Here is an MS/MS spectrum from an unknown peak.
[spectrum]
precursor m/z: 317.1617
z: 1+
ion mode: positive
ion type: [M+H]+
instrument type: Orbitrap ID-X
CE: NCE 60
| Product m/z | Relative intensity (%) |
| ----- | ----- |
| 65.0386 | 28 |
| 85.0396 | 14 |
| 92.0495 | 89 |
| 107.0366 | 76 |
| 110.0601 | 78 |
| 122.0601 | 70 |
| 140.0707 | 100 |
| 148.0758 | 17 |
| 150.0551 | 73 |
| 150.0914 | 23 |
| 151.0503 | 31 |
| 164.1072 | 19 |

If [M+H]+ is correct, the neutral compound is 317.1617 - 1.0073 = 316.1544 Da.
16 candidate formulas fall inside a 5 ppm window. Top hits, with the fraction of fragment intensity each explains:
C9H20N10OS +0.6 ppm, 64%
C13H21FN4O4 -0.8 ppm, 100%
C14H25N2O4P -2.4 ppm, 100%
C16H20N4O3 +2.8 ppm, 100%
C15H25ClN2O3 -3.0 ppm, 80%
Tie-break: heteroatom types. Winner C16H20N4O3 (+2.8 ppm, RDBE 9); runner-up C13H21FN4O4 needs more element kinds.
Working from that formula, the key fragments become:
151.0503 C7H7N2O2+, loss of C9H14N2O
150.0551 C8H8NO2+, loss of C8H13N3O
122.0601 C7H8NO+, loss of C9H13N3O2
110.0601 C6H8NO+, loss of C10H13N3O2
107.0366 C6H5NO+, loss of C10H16N3O2
92.0495 C6H6N+, loss of C10H15N3O3
65.0386 C5H5+, loss of C11H16N4O3
For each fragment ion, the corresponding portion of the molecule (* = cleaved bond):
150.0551 *C(=O)c1cncc(OC)c1C
122.0601 *c1cncc(OC)c1C
110.0601 *C(=O)NC1CCCC1*
92.0495 *c1cncc(*)c1C
Hence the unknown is COc1cncc(C(=O)NC2CCCC2Oc2cn[nH]c2)c1C, corresponding to C16H20N4O3.
